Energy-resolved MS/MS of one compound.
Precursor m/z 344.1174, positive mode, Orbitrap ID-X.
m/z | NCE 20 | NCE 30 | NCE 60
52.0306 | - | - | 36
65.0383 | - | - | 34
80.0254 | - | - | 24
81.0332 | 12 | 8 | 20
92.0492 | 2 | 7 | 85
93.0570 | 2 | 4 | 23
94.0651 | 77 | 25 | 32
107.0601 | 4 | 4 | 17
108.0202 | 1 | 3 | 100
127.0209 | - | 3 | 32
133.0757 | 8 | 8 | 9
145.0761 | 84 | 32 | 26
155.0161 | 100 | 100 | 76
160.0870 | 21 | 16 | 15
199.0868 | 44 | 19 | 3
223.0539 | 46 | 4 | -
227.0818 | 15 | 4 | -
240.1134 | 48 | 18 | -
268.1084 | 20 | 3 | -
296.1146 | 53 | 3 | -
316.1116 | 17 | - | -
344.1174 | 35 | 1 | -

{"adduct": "[M+H]+", "fragments": "296.1146 C15H14N5O2+, 155.0161 C7H7O2S+, 127.0209 C6H7OS+, 94.0651 C6H8N+, 93.0570 C6H7N+, 92.0492 C6H6N+, 81.0332 C5H5O+, 65.0383 C5H5+", "formula": "C16H17N5O2S", "smiles": "CSCc1ccc(C(=O)Nc2nnn(Cc3ccncc3)c2C)o1"}
